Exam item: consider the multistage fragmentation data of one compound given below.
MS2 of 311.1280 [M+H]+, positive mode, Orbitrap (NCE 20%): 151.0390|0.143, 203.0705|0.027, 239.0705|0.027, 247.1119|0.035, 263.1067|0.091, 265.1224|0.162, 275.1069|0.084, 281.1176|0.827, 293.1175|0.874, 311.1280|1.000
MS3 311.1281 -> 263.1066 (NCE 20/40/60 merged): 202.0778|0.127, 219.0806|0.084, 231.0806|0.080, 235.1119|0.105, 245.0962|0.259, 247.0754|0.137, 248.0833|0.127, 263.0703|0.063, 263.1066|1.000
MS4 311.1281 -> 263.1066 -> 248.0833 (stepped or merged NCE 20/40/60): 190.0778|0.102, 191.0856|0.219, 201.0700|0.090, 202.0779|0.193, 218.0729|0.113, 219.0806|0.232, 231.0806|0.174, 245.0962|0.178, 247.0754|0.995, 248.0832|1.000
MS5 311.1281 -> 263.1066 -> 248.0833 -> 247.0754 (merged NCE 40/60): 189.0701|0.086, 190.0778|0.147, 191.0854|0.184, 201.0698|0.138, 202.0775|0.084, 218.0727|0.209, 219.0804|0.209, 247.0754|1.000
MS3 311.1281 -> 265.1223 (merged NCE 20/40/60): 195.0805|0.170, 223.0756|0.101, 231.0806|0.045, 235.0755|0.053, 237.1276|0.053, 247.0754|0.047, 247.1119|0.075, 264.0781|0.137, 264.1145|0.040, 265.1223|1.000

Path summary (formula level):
C19H19O4+ -(CH4O2)-> C18H15O2+ -(CH3)-> C17H12O2+ -(H)-> C17H11O2+
C19H19O4+ -(CH2O2)-> C18H17O2+
formula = C19H18O4
class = Phenanthrols
smiles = CC1Cc2ccc3c(c2C(O)C1)C(=O)c1cccc(O)c1C3O
